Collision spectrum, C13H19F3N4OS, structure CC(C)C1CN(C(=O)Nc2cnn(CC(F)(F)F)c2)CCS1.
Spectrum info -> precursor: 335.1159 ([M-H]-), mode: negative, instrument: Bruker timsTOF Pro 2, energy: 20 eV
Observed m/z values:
335.1166(28%) [C13H18F3N4OS-]|275.1130(59%) [C11H14F3N4O-]|233.0657(46%) [C8H8F3N4O-]|190.0233(24%) [C6H3F3N3O-]|170.0172(5%) [C6H2F2N3O-]|164.0442(19%) [C5H5F3N3-]|144.0854(100%) [C7H14NS-]|84.0826(5%) [C5H10N-]
Collision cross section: 177.9
